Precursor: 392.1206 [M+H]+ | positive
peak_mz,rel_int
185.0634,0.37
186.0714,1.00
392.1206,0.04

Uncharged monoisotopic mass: 391.1132. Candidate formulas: C22H15F2N3O2 (+0.2 ppm), C19H16F3N3O3 (-2.7 ppm), C11H27Cl2N7S2 (-3.4 ppm), C17H15F6N3O (+3.6 ppm), C17H18FN5O3S (+4.8 ppm); 72 CHNOPSFCl formulas within 5 ppm. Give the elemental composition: C22H15F2N3O2. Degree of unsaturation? 16. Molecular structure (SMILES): O=C(NC(c1cccc(F)c1)c1ccccn1)c1cc(=O)[nH]c2ccc(F)cc12. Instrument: Orbitrap ID-X. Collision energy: NCE 20/30/60 merged.
